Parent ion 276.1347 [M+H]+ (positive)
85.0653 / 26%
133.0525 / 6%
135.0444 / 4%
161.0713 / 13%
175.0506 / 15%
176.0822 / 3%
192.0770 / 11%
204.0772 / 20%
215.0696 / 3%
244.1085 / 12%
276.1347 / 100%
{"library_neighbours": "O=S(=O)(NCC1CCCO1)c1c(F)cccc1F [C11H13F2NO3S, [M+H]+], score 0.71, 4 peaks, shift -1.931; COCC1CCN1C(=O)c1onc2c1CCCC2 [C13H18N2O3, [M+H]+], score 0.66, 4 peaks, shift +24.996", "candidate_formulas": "C14H17N3O3 (+1.6 ppm), C12H19F2N3S (+2.4 ppm), C8H19F2N3O5 (-6.7 ppm), C14H20ClF2N (+8.0 ppm); 16 CHNOPSFCl formulas within 10 ppm", "formula": "C14H17N3O3", "precursor_ion": "C14H18N3O3+", "fragments": "204.0772 C10H10N3O2+; 175.0506 C9H7N2O2+; 85.0653 C5H9O+", "groups": "methoxy, benzene ring", "smiles": "COc1ccc(-c2nnc(N3CC(C)(OC)C3)o2)cc1", "instrument": "Bruker timsTOF Pro 2", "collision_energy": "20 eV"}
